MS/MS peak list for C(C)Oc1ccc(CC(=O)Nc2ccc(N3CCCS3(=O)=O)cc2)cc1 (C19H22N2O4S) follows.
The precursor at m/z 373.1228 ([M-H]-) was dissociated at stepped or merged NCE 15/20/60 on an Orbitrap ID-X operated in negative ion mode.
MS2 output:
(63.962 : 100.0) [O2S-] (64.970 : 3.3) [HO2S-] (106.042 : 10.1) [C7H6O-] (173.071 : 5.2) [C10H9N2O-] (307.144 : 4.3) [C19H19N2O2-] (309.160 : 7.2) [C19H21N2O2-] (373.121 : 12.7) [C19H21N2O4S-]
